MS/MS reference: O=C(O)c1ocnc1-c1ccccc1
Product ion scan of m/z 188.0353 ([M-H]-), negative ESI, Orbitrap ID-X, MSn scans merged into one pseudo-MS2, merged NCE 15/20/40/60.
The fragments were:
41.0031   19 / 116.0505   3 "C8H6N-" / 117.0344   100 / 144.0449   50 "C9H6NO-" / 188.0345   2 "C10H6NO3-"
